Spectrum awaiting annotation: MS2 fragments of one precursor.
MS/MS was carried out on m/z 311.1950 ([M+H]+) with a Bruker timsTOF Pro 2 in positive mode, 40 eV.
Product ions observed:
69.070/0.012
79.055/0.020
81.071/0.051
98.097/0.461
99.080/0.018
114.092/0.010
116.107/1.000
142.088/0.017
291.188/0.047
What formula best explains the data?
C14H25F3N2O2
Known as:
4-(hydroxymethyl)-N-(1,1,1-trifluoro-4,4-dimethylpentan-2-yl)piperidine-1-carboxamide
Write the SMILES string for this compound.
C1CC(CO)CCN1C(=O)NC(CC(C)(C)C)C(F)(F)F
